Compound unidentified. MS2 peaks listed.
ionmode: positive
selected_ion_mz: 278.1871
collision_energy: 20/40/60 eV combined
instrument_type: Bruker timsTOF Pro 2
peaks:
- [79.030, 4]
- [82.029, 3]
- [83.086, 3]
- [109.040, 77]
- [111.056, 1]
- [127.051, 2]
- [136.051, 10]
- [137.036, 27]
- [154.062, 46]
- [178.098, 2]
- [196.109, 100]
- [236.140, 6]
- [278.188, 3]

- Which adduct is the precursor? [M+H]+
- What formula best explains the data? C15H23N3O2
- Substructure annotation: amide; methoxy
- Which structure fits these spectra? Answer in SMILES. COc1cncc(C(=O)N(C(C)C)C2CCCCC2)n1
